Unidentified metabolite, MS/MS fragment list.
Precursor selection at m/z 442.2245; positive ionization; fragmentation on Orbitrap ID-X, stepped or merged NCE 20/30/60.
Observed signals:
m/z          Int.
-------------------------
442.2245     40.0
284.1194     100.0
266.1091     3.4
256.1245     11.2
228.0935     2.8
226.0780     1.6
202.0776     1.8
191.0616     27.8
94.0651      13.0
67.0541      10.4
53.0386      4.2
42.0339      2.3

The [M+H]+ assignment implies a neutral mass of 442.2245 - 1.0073 = 441.2172 Da.
Elemental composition C23H28FN5O3 (-0.9 ppm, RDBE 12), picked from 51 formulas within 5 ppm.
Fragment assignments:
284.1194 C16H15FN3O+, loss of C7H14N2O2
266.1091 C16H13FN3+, loss of C7H16N2O3
256.1245 C15H15FN3+, loss of C8H14N2O3
94.0651 C6H8N+, loss of C17H21FN4O3
67.0541 C5H7+, loss of C18H22FN5O3
53.0386 C4H5+, loss of C19H24FN5O3
Which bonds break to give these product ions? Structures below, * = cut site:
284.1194 *C(=O)C1CCCN(c2ccc(-c3ccc(F)cc3)nn2)C1
256.1245 *C1CCCN(c2ccc(-c3ccc(F)cc3)nn2)C1
The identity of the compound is c1cc(-c2ccc(N3CCCC(C(=O)N4CCN(C(=O)OCC)CC4)C3)nn2)ccc1F, formula C23H28FN5O3.
